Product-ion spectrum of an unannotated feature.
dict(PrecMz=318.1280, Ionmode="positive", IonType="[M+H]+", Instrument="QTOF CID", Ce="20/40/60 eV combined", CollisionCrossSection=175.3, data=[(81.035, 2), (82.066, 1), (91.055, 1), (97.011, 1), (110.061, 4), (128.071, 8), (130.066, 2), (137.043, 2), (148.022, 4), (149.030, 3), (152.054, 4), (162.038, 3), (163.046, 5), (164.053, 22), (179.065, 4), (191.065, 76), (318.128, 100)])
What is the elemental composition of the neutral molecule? C16H19N3O2S. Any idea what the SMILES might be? O=C1NCC(O)CC12CN(c1nc3c(C)c(C)ccc3s1)C2.
